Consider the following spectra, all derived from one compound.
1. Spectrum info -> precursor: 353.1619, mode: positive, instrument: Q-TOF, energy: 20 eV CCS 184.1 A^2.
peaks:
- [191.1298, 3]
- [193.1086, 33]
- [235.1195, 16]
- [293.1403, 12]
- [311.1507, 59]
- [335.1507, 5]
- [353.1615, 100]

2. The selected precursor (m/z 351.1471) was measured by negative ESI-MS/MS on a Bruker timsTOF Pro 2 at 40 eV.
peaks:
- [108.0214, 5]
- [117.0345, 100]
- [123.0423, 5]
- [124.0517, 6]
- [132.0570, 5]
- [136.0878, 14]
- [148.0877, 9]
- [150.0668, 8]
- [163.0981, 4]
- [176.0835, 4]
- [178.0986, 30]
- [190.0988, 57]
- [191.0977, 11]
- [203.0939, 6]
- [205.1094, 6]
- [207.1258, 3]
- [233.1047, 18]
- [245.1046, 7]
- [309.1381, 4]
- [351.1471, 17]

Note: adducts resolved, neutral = 352.1546 from 353.1619 as [M+H]+; 352.1544 from 351.1471 as [M-H]-.
Formula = C19H20N4O3
Fragments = from the [M+H]+ precursor, 335.1507 C19H19N4O2+, 311.1507 C17H19N4O2+, 293.1403 C17H17N4O+, 235.1195 C11H15N4O2+, 193.1086 C9H13N4O+
Smiles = n1[nH]cc(NC(C)=O)c1C1CCCN(C(=O)c2cc3ccccc3o2)C1
Name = N-{3-[1-(1-benzofuran-2-carbonyl)piperidin-3-yl]-1H-pyrazol-4-yl}acetamide
